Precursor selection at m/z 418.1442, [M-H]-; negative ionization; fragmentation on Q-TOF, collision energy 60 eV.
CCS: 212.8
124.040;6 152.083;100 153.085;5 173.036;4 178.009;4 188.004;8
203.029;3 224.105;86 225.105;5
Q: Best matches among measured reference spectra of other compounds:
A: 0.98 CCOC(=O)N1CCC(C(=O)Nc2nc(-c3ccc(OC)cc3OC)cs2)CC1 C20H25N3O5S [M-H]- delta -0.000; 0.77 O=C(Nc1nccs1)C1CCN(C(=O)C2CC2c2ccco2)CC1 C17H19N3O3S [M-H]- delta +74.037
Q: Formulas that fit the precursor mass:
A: C20H25N3O5S (0.0 ppm), C14H28Cl2FN5O4 (+3.0 ppm), C14H30NO11P (-10.0 ppm); 151 CHNOPSFCl formulas within 10 ppm
Q: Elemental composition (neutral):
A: C20H25N3O5S
Q: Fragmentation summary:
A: 124.040 C6H6NO2-
Q: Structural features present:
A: amide, methoxy, carbamate, benzene ring, piperidine, thiazole
Q: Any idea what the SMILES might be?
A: CCOC(=O)N1CCCC(C(=O)Nc2nc(-c3ccc(OC)cc3OC)cs2)C1
